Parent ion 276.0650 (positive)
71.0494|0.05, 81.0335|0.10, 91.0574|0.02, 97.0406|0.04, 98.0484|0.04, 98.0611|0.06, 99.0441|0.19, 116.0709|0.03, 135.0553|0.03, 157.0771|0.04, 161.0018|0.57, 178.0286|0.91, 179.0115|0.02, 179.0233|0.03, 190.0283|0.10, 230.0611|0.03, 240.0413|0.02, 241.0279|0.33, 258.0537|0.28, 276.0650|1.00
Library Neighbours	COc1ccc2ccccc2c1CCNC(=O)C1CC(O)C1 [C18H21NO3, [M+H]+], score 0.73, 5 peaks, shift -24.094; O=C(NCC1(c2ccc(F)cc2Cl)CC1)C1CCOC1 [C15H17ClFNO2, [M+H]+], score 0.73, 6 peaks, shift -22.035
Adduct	[M+H]+
Candidate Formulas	C9H13N3O5S (+0.5 ppm), C7H15F2N3O2S2 (+1.3 ppm), C12H18ClNS2 (+2.9 ppm), C13H5N7O (+7.9 ppm), C13H13N3S2 (+9.6 ppm); 42 CHNOPSFCl formulas within 10 ppm
Formula	C9H13N3O5S
Rdbe	5
Smiles	C(=O)(O)C1CC(NS(=O)(=O)c2c(N)noc2C)C1
Instrument	Bruker timsTOF Pro 2
Collision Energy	20/40/60 eV combined
Ccs	222.8
